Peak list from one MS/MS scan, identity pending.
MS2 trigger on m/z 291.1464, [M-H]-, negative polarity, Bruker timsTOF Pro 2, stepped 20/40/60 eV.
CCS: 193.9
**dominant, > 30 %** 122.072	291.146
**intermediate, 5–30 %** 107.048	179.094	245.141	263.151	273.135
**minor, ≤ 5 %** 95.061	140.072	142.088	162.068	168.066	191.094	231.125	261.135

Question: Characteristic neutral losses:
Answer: CO (carbon monoxide) to 263.151
Question: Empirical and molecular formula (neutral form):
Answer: C14H20N4O3
Question: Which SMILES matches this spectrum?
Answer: CCc1ncc(NC(=O)CN2CCCCC(O)C2=O)cn1
